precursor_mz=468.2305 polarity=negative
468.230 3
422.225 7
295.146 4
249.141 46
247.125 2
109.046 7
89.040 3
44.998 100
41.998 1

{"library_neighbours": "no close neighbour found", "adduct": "[M+HCOO]-", "candidate_formulas": "C25H30FN3O2 (+0.2 ppm), C27H34ClNO (-1.4 ppm), C19H36Cl2FN5 (-2.1 ppm), C14H33ClF3N7O2 (-3.2 ppm), C17H37N5O3S2 (-3.5 ppm); 36 CHNOPSFCl formulas within 5 ppm", "formula": "C25H30FN3O2", "precursor_ion": "C26H31FN3O4-", "neutral_losses": "CH2O2 (formic acid from the adduct) to 422.225", "smiles": "Cc1ccc(CNC(=O)C2CCN(C(=O)NC3CC(c4ccccc4)C3)CC2)cc1F", "instrument": "Orbitrap ID-X, MSn scans merged into one pseudo-MS2", "collision_energy": "stepped or merged NCE 15/20/40/60"}
